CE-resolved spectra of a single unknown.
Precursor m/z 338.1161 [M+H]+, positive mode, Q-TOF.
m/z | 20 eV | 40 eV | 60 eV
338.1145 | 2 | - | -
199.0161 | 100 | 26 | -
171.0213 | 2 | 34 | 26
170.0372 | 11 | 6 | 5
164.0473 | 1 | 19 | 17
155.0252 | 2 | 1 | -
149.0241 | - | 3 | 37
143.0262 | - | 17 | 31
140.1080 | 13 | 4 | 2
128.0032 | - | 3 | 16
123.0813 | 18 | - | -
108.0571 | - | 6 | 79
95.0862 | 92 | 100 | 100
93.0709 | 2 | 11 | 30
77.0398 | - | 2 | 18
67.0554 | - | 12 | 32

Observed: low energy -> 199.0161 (C9H8ClO3+) base peak; high energy -> 95.0862 (C7H11+) base peak.
Elemental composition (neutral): C17H20ClNO4. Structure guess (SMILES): COc1ccc(C(NC(=O)C2CCC=CCC2)C(=O)O)cc1Cl.
